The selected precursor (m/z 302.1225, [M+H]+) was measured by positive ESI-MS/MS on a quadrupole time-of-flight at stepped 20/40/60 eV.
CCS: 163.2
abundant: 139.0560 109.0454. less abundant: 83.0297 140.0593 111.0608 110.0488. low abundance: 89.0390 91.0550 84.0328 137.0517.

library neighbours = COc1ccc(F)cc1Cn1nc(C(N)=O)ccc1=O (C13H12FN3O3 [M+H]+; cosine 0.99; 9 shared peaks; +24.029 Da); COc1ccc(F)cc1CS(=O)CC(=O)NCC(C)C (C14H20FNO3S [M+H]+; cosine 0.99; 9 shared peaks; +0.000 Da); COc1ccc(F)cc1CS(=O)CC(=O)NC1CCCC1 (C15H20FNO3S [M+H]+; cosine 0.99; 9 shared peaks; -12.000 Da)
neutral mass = 301.1148
candidate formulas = C14H20FNO3S (+1.4 ppm), C15H13F2N5 (+4.4 ppm), C10H20FNO8 (-6.9 ppm); 34 CHNOPSFCl formulas within 10 ppm
formula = C14H20FNO3S
smiles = CC(C(=O)NCCC)S(=O)Cc1cc(F)ccc1OC
name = 2-[(5-fluoro-2-methoxyphenyl)methanesulfinyl]-N-propylpropanamide
